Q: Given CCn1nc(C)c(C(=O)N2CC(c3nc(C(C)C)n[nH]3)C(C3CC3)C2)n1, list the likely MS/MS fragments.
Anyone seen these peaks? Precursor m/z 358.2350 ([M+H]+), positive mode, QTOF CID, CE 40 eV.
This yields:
Tall, above 30% of base peak: 138.067 [C6H8N3O+]. Medium, 5-30%: 110.036 [C4H4N3O+],192.150 [C11H18N3+]. Short, below 5%: 204.151 [C12H18N3+].
Collision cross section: 189.8
